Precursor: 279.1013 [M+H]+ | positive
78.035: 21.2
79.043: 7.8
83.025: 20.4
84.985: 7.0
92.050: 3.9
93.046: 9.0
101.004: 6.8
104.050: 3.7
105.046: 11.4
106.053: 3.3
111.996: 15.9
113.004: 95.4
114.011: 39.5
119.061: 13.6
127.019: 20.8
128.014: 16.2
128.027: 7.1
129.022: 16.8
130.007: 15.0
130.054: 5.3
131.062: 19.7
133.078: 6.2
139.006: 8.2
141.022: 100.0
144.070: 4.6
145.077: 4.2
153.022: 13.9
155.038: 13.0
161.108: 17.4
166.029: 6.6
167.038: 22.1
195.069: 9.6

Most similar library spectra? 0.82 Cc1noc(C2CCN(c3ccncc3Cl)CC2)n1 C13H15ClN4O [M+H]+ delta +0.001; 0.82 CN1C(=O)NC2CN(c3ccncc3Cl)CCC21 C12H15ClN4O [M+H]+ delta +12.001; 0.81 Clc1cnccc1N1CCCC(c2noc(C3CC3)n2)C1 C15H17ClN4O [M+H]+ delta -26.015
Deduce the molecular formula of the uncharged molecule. C13H15ClN4O
Deduce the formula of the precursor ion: C13H16ClN4O+
Exercise: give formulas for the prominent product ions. 167.038 C8H8ClN2+; 161.108 C10H13N2+; 141.022 C6H6ClN2+; 129.022 C5H6ClN2+; 114.011 C5H5ClN+; 111.996 C5H3ClN+; 83.025 C3H3N2O+; 78.035 C5H4N+
Best-matching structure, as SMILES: Cc1noc(C2CCCN(c3ccncc3Cl)C2)n1
MS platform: Bruker timsTOF Pro 2
CE: 60 eV
CCS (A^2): 159.4
